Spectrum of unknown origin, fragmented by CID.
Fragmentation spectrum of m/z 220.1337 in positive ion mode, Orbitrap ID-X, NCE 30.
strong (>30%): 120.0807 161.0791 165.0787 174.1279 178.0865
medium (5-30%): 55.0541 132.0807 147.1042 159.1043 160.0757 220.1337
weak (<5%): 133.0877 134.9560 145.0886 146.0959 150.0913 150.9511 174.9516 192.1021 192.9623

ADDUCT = [M+H]+
NEUTRAL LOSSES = CH2O2 (formic acid (or H2O + CO)) to 174.1279
FORMULA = C13H17NO2
SMILES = C=C(C)CNc1ccc(C(C)C(=O)O)cc1
NAME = alminoprofen
